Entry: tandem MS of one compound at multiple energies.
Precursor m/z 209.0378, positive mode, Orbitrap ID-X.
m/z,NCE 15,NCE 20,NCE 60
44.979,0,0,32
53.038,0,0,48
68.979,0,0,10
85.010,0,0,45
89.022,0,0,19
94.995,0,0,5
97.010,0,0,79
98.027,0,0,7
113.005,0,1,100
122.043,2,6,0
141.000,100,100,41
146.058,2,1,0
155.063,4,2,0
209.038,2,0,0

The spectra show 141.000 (C6H5O2S+) as the strongest signal at low energy, with 113.005 (C5H5OS+) taking its place at high energy.
What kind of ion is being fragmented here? [M+H]+
Formula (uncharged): C9H8N2O2S
Proposed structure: O=C(O)c1ccc(Cn2cccn2)s1
